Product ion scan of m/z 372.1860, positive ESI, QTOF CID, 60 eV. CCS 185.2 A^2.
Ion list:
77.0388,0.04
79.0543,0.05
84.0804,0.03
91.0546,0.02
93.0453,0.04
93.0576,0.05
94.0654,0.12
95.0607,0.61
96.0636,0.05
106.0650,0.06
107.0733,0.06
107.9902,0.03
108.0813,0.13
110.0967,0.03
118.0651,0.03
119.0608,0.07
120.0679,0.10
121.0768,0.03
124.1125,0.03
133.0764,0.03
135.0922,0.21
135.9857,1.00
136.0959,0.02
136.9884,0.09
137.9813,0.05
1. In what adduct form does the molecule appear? [M+H]+
2. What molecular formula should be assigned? C19H25N5OS
3. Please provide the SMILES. CCN1CCCC(CN(C)C(=O)c2sccc2C#N)C1c1cnn(C)c1
